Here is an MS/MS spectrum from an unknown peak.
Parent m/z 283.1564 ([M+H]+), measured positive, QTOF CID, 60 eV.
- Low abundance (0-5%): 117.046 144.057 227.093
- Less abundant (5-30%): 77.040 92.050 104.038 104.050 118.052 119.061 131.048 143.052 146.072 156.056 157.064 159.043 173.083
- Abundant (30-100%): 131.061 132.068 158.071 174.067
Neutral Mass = 282.1481
Precursor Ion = C16H19N4O+
Fragments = 173.083 C9H9N4+, 132.068 C8H8N2+, 131.061 C8H7N2+
Diagnostic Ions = 77.040 = phenyl
Formula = C16H18N4O
Rdbe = 10
Groups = benzene ring, imidazole
Smiles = Cc1cc(-c2noc(CCCC3CC3)n2)cc2nc[nH]c12
